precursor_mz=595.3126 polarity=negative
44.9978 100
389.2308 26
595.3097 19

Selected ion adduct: [M+HCOO]-. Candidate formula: C30H46O9. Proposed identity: Acovenoside A. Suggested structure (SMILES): COC1C(O)C(C)OC(OC2CC(O)C3(C)C(CCC4C3CCC3(C)C(C5=CC(=O)OC5)CCC43O)C2)C1O. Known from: Acokanthera oppositifolia, Acokanthera schimperi, among others. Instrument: Orbitrap ID-X, MSn scans merged into one pseudo-MS2. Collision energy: merged NCE 20/30/40/60.
